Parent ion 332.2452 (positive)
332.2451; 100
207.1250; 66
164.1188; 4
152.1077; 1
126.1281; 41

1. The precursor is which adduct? [M+H]+
2. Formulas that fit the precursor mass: C15H30FN5O2 (-1.3 ppm), C18H29N5O (+2.2 ppm), C17H34ClN3O (-3.4 ppm), C18H37NS2 (+3.6 ppm); 8 CHNOPSFCl formulas within 10 ppm
3. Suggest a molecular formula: C18H29N5O
4. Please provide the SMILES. c1nn(C)cc1N1CCCC(NC(=O)N2CC3CCCCC3C2)C1
5. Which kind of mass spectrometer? Bruker timsTOF Pro 2
6. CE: 20 eV
7. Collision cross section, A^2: 187.1
